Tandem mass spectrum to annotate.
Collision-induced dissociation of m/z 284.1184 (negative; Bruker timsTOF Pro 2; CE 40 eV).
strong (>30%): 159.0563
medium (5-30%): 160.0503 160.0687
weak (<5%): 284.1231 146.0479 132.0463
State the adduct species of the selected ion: [M-H]-
Top-ranked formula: C16H16FN3O
Suggested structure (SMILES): CC(NCc1ccc(F)cc1)c1ccc2[nH]c(=O)[nH]c2c1
